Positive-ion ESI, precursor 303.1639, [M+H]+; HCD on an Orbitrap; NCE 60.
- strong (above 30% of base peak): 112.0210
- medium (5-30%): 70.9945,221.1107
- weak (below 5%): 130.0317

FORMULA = C16H22N4S
SMILES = c1nn(C2CC3CCC(C2)N3Cc2csc(C)n2)cc1C
